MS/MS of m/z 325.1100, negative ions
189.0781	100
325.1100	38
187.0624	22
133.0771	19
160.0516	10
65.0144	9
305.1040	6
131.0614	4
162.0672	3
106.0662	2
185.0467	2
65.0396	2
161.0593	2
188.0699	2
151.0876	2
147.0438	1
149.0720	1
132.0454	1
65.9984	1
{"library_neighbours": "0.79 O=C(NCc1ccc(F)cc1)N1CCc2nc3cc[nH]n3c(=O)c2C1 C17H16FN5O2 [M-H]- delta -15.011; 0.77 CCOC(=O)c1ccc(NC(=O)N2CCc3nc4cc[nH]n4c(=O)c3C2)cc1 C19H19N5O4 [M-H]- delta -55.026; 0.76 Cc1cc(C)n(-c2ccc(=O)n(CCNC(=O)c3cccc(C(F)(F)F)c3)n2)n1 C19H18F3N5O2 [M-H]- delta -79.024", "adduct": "[M-H]-", "candidate_formulas": "C13H20F2O7 (-1.3 ppm), C17H15FN4O2 (-1.9 ppm), C10H20F2N6S2 (+4.2 ppm), C11H20ClFN4O4 (+4.8 ppm); 31 CHNOPSFCl formulas within 5 ppm", "formula": "C17H15FN4O2", "fragments": "305.1040 C17H13N4O2-, 189.0781 C9H9N4O-, 187.0624 C9H7N4O-, 160.0516 C8H6N3O-", "smiles": "O=C(Cc1ccccc1F)N1CCc2c(nc3cc[nH]n3c2=O)C1", "instrument": "Orbitrap ID-X, MSn scans merged into one pseudo-MS2", "collision_energy": "NCE 20/40/45/60 merged"}
